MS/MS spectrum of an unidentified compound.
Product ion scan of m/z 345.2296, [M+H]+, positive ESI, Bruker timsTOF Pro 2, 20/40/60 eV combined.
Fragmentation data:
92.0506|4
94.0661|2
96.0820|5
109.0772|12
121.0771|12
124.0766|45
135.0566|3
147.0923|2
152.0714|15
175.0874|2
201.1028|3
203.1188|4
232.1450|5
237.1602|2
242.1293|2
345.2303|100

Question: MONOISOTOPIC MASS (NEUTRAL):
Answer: 344.2212
Question: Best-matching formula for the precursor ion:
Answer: C19H29N4O2+
Question: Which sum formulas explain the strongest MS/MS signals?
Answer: 152.0714 C8H10NO2+; 124.0766 C7H10NO+; 109.0772 C6H9N2+
Question: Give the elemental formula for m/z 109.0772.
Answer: C6H9N2+
Question: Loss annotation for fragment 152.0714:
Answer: C11H19N3
Question: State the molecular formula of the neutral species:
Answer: C19H28N4O2
Question: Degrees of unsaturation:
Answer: 8
Question: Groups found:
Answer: amide, tertiary amine, pyridine, piperidine
Question: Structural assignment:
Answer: N(C(=O)C1CCCN(CC(=O)NC2CCCC2)C1)c1cccc(C)n1
